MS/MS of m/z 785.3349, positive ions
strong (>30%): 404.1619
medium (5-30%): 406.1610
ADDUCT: [2M+Na]+
NEUTRAL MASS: 381.1722
FORMULA: C18H27N3O4S
INSTRUMENT: Bruker timsTOF Pro 2
COLLISION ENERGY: 20 eV
CCS: 281.6
